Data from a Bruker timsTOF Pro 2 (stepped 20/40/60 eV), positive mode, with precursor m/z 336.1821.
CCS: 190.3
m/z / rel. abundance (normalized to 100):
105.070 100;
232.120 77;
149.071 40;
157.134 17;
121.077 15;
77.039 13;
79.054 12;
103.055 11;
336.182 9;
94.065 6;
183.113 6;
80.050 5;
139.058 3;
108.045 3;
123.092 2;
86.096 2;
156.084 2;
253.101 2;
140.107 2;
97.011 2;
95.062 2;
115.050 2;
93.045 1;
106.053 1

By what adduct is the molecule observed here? [M+H]+. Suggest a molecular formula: C19H21N5O. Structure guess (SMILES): CC(c1ccccc1)n1cc(NC(=O)c2cn(C)nc2C2CC2)cn1.
